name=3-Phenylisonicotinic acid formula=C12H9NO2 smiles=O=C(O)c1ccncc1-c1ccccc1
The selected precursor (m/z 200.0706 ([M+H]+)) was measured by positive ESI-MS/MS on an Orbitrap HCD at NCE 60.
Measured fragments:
m/z | 128.0616 | 156.0802 | 172.0753 | 96.0439 | 154.0646 | 78.0334 | 145.0643 | 144.0803 | 104.0490 | 117.0694 | 127.0537 | 115.0538 | 51.0227 | 129.0694 | 95.0487 | 103.0537 | 143.0725 | 200.0701 | 91.0538
I(rel) | 100 | 83 | 81 | 74 | 72 | 64 | 58 | 38 | 32 | 30 | 27 | 21 | 20 | 17 | 15 | 15 | 15 | 14 | 11
ion | - | C11H10N+ | C11H10NO+ | C5H6NO+ | C11H8N+ | C5H4N+ | - | - | - | - | - | - | - | - | - | - | - | C12H10NO2+ | -
